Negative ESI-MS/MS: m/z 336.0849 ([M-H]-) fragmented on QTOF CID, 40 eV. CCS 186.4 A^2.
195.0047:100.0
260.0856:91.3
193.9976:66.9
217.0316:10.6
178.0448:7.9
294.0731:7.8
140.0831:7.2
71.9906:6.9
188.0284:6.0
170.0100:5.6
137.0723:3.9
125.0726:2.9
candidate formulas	C15H19N3O2S2 (+0.9 ppm), C11H15F3N5O2P (+1.9 ppm), C13H20ClNO7 (-1.9 ppm), C14H24ClNO2S2 (-4.5 ppm), C13H10F3N7O (+6.8 ppm); 83 CHNOPSFCl formulas within 10 ppm
formula	C15H19N3O2S2
smiles	CC(=O)NC(C(=O)Nc1nc(-c2ccc(C)s2)cs1)C(C)C
